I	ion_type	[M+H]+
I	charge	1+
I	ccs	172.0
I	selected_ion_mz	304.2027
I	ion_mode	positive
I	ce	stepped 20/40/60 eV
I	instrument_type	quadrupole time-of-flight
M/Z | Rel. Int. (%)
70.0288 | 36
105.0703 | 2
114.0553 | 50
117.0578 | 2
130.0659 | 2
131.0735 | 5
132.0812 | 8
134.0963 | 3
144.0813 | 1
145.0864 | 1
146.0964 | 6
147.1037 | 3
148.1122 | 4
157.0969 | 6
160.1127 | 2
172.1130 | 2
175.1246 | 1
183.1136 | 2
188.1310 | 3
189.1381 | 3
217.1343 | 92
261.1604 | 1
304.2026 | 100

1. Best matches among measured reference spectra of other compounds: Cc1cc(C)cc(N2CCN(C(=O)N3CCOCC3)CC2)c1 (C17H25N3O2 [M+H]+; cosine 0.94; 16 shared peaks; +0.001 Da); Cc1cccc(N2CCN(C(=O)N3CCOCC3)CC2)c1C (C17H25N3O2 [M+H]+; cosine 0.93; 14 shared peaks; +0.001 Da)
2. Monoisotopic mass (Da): 303.1947
3. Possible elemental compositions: C10H25N9S (+0.2 ppm), C17H25N3O2 (+2.5 ppm), C16H30ClNO2 (-3.6 ppm), C12H25F4N3O (+6.8 ppm); 10 CHNOPSFCl formulas within 10 ppm
4. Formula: C17H25N3O2
5. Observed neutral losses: C4H9NO (morpholine) to 217.1343
6. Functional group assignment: aniline nitrogen; urea; benzene ring; piperazine; morpholine
7. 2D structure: Cc1ccc(N2CCN(C(=O)N3CCOCC3)CC2)c(C)c1
